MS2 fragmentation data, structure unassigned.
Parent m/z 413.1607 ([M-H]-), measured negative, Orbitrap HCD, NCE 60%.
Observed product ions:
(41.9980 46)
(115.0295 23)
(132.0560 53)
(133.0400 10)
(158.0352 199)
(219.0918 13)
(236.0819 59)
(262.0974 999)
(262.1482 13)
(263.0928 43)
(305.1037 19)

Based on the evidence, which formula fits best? C24H22N4O3
Molecular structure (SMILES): c12cc[nH]c1nccc2NC(=O)c1ccc(C(C)NC(=O)OCc2ccccc2)cc1
